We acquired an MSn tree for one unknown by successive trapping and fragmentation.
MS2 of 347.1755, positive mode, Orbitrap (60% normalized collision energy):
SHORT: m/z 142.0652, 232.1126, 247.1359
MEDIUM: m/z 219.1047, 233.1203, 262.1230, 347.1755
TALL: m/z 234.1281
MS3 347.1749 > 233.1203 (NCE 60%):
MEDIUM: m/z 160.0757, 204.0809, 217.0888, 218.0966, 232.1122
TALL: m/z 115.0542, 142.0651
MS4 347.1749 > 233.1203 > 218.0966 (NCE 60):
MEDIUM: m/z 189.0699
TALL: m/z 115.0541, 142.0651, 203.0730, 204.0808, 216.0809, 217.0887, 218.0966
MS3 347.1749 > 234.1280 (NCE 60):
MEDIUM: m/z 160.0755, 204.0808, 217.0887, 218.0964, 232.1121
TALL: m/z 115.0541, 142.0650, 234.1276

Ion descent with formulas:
C22H23N2O2+ -(C5H8NO2)-> C17H15N+ -(CH3)-> C16H12N+
C22H23N2O2+ -(C5H7NO2)-> C17H16N+
adduct: [M+H]+
formula: C22H22N2O2
smiles: Cc1ccc(-c2cc(C(=O)N3CCOCC3)c3cccc(C)c3n2)cc1
name: 8-methyl-2-(4-methylphenyl)-4-(4-morpholinylcarbonyl)quinoline
